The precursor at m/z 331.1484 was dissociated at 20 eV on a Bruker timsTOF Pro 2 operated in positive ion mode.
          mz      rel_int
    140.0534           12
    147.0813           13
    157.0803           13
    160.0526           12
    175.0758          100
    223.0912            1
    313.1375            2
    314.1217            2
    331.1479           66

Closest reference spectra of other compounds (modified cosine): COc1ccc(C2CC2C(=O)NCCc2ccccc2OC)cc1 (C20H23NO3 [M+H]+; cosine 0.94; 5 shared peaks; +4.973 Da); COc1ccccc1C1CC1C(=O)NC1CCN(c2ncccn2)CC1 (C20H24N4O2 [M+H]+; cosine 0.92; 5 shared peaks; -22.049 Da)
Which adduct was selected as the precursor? [M+H]+
So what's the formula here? C18H22N2O2S
Formula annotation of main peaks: 175.0758 C11H11O2+, 160.0526 C10H8O2+, 157.0803 C7H13N2S+, 147.0813 C10H11O+, 140.0534 C7H10NS+
Substructures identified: amide, methoxy, benzene ring, thiazole
Top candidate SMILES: COc1ccccc1C1CC1C(=O)NCc1nc(C(C)C)cs1
Name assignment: rac-(1R,2R)-2-(2-methoxyphenyl)-N-{[4-(propan-2-yl)-1,3-thiazol-2-yl]methyl}cyclopropane-1-carboxamide
